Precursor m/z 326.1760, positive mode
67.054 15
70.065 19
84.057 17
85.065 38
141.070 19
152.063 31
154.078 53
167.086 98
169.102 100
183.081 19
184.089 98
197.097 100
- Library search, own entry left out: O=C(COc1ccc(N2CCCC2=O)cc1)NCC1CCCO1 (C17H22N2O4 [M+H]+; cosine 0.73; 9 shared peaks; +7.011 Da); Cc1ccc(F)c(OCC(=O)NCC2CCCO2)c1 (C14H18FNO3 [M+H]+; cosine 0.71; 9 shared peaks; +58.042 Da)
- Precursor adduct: [M+H]+
- Possible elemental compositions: C13H29ClN3O2P (+0.4 ppm), C20H23NO3 (+2.9 ppm), C14H25F2NO5 (-4.2 ppm), C10H21F6N5 (-4.3 ppm), C15H23F4NO2 (+6.9 ppm); 28 CHNOPSFCl formulas within 10 ppm
- Candidate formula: C20H23NO3
- Assign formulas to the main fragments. 197.097 C14H13O+, 184.089 C13H12O+, 183.081 C13H11O+, 169.102 C13H13+, 167.086 C13H11+, 154.078 C12H10+, 152.063 C12H8+, 85.065 C5H9O+
- Functional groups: amide; benzene ring
- Annotated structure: Cc1ccc(-c2ccc(OCC(=O)NCC3CCCO3)cc2)cc1
- Which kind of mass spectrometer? Bruker timsTOF Pro 2
- Collision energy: 40 eV
- Collision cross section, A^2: 190.9
